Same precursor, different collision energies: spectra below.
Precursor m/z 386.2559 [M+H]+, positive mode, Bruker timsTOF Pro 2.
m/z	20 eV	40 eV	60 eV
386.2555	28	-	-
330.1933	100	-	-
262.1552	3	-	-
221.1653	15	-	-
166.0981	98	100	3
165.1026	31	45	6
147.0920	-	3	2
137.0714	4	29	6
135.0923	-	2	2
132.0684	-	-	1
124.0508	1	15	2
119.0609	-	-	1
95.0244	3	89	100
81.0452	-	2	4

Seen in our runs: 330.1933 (C17H24N5O2+) tops the low-energy scan, 95.0244 (C4H3N2O+) tops the high-energy scan.
Fragments	330.1933 C17H24N5O2+, 221.1653 C13H21N2O+, 166.0981 C8H12N3O+, 165.1026 C9H13N2O+, 137.0714 C7H9N2O+, 124.0508 C5H6N3O+, 95.0244 C4H3N2O+
Formula	C21H31N5O2
Smiles	CCCn1nccc1C(=O)N1CC2(CCOCC2)C1c1cnn(C(C)(C)C)c1
